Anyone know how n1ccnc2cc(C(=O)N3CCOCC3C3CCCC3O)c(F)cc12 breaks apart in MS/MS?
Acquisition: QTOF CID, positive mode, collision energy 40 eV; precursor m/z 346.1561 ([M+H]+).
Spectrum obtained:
Peak | mz | Abund | assignment
--- | --- | --- | ---
1 | 175.031 | 100 | C9H4FN2O+
2 | 218.073 | 7 | C11H9FN3O+
3 | 147.036 | 6 | C8H4FN2+
